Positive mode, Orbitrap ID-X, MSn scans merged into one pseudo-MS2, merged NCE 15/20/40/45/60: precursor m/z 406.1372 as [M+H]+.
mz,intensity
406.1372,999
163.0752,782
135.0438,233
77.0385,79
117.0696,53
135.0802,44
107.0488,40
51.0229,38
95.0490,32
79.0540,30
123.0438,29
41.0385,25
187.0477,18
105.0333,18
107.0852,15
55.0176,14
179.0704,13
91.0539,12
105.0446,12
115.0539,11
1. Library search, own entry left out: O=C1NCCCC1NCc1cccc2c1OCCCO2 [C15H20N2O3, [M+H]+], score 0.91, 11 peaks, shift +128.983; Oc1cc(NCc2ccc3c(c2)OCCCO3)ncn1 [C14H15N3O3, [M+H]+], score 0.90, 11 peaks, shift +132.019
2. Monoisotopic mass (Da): 405.1300
3. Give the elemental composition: C20H18F3N3O3
4. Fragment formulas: 163.0752 C10H11O2+, 135.0438 C8H7O2+, 77.0385 C6H5+
5. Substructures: amide; benzene ring; imidazole; trifluoromethyl
6. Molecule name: N-[(3,4-DIHYDRO-2H-1,5-BENZODIOXEPIN-7-YL)METHYL]-2-[2-(TRIFLUOROMETHYL)-1H-1,3-BENZODIAZOL-1-YL]ACETAMIDE
7. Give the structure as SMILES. O=C(Cn1c(C(F)(F)F)nc2ccccc21)NCc1ccc2c(c1)OCCCO2
